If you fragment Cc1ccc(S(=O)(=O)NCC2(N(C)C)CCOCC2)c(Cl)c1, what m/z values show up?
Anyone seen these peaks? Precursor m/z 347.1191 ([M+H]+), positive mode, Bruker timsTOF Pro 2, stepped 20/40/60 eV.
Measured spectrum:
strong (>30%): 347.1191 [C15H24ClN2O3S+] 272.0511 [C12H15ClNO2S+] 125.0159 [C7H6Cl+]
medium (5-30%): 302.0617 [C13H17ClNO3S+] 188.9778 [C7H6ClO2S+] 153.0222 141.0109 99.0001 97.0650 [C6H9O+] 89.0391 [C7H5+] 82.0656 [C5H8N+]
weak (<5%): 206.0041 [C7H9ClNO2S+] 172.9827 [C7H6ClOS+] 113.0840 [C6H11NO+] 94.0655 [C6H8N+] 84.0812 [C5H10N+]
